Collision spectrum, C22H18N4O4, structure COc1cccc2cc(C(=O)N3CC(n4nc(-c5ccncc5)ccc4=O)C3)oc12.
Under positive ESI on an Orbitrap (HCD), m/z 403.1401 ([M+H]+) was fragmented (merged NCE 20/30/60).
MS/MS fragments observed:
57.0332 [3] 89.0381 [3](C7H5+) 116.0490 [3](C8H6N+) 117.0330 [5](C8H5O+) 119.0487 [10](C8H7O+) 131.0598 [3] 145.0755 [20] 147.0549 [59] 159.0548 [3] 160.0627 [3] 172.0865 [4](C10H10N3+) 173.0706 [6] 174.0659 [16](C9H8N3O+) 175.0386 [69](C10H7O3+) 184.0864 [3](C11H10N3+) 200.0814 [24](C11H10N3O+) 202.0858 [14](C12H12NO2+) 212.0815 [30](C12H10N3O+) 230.0814 [80](C13H12NO3+) 403.1394 [100](C22H19N4O4+)
